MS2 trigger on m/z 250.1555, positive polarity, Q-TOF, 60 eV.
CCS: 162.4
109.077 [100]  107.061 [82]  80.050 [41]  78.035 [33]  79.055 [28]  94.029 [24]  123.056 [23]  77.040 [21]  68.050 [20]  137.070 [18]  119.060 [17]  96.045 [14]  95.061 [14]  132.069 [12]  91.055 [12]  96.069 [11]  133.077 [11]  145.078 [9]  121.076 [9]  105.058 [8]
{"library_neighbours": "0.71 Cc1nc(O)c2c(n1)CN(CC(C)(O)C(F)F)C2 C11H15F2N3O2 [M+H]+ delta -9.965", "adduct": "[M+H]+", "formula": "C13H19N3O2", "smiles": "Cc1nc(O)c2c(n1)CN(CC(O)C1CCC1)C2"}
